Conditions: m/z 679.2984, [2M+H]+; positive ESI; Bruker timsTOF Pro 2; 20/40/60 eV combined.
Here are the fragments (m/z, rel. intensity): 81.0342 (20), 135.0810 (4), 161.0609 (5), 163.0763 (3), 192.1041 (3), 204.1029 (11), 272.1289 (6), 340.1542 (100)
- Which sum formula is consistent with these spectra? C20H21NO4
- What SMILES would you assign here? Cc1cccc(OCC(=O)N(Cc2ccco2)Cc2ccco2)c1C
